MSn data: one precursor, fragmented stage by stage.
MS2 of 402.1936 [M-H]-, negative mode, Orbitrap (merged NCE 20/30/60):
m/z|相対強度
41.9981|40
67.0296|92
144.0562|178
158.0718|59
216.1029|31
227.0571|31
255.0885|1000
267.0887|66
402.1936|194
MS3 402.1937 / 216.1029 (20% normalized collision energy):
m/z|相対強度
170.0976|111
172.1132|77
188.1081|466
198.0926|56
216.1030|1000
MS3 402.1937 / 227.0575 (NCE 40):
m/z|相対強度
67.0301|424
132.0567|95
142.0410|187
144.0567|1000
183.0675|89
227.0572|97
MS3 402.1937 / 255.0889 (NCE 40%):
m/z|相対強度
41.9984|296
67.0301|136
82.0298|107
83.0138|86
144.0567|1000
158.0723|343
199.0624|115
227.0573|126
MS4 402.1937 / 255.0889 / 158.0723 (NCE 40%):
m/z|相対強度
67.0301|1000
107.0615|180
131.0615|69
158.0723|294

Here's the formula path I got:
C23H24N5O2-, minus C10H10N4 gives C13H14NO2-
C23H24N5O2-, minus C10H13N gives C13H11N4O2-, minus C4H3NO2 gives C9H8N3-
Which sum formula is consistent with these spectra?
C23H25N5O2
Which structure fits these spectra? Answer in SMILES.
Cc1cc(C)c(N2CC(C(=O)NCc3ccnc(-n4ccnc4)c3)CC2=O)c(C)c1
